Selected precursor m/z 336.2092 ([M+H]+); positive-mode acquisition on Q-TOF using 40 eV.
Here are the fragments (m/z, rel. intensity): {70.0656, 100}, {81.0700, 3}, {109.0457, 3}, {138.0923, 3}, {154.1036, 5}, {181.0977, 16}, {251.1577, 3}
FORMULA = C18H26FN3O2
SMILES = CC(C)NC(=O)N1CCCC1C(=O)NCCCc1cccc(F)c1
NAME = (2S)-N2-[3-(3-fluorophenyl)propyl]-N1-(propan-2-yl)pyrrolidine-1,2-dicarboxamide
